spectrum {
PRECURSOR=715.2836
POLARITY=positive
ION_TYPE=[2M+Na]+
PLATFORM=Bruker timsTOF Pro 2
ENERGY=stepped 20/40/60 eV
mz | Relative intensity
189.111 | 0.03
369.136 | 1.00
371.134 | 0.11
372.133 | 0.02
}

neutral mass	346.1463
formula	C17H22N4O2S
rdbe	9
smiles	CCc1nc2n(n1)CCCC2NS(=O)(=O)C1Cc2ccccc2C1
name	N-{2-ethyl-5H,6H,7H,8H-[1,2,4]triazolo[1,5-a]pyridin-8-yl}-2,3-dihydro-1H-indene-2-sulfonamide
